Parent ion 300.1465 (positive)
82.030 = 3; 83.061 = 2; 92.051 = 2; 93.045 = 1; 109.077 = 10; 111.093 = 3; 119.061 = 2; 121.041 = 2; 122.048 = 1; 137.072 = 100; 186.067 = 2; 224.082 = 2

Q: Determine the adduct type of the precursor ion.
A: [M+H]+
Q: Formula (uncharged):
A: C15H17N5O2
Q: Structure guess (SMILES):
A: CCc1nn(C)cc1C(=O)Nc1cn(C)nc1-c1ccco1
Q: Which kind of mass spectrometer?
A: Bruker timsTOF Pro 2
Q: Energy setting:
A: 40 eV
Q: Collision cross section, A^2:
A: 173.6
